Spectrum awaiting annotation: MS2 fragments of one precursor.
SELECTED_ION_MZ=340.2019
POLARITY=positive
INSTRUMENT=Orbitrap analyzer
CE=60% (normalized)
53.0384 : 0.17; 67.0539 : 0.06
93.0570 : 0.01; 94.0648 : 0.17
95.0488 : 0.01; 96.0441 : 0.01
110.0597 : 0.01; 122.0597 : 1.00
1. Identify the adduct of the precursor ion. [M+H]+
2. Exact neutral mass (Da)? 339.1947
3. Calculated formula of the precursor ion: C20H26N3O2+
4. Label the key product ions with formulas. 122.0597 C7H8NO+, 94.0648 C6H8N+, 67.0539 C5H7+, 53.0384 C4H5+
5. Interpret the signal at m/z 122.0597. C7H8NO+
6. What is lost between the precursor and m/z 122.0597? C13H18N2O
7. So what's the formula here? C20H25N3O2
8. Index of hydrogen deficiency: 10
9. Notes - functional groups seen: amide; methoxy; tertiary amine; benzene ring; pyridine; piperazine
10. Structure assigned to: 1-{4-[(6-METHOXYPYRIDIN-3-YL)METHYL]PIPERAZIN-1-YL}-3-PHENYLPROPAN-1-ONE
11. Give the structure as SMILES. COc1ccc(CN2CCN(C(=O)CCc3ccccc3)CC2)cn1
